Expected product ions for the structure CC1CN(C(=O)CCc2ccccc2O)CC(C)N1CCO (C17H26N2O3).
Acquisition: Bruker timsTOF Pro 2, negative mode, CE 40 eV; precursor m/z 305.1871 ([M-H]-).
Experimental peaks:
strong (>30%): 147.0454 [C9H7O2-] 119.0506 [C8H7O-]
medium (5-30%): 93.0350 [C6H5O-]
weak (<5%): 145.0299 [C9H5O2-] 103.0533 82.0666 [C5H8N-]
